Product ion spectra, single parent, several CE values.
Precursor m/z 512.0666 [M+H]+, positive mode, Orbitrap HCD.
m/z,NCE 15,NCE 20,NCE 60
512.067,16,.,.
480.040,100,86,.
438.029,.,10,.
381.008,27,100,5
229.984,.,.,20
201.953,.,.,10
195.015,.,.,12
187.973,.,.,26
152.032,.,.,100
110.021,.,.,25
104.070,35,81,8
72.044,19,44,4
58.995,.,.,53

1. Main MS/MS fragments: 480.040 C18H15ClF4N3O4S+; 381.008 C14H10ClF4N2O2S+; 58.995 C2H3S+
2. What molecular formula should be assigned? C19H18ClF4N3O5S
3. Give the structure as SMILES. COC(=O)CCNC(=O)C(C)Sc1cc(-n2c(=O)cc(C(F)(F)F)n(C)c2=O)c(F)cc1Cl
4. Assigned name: Tiafenacil
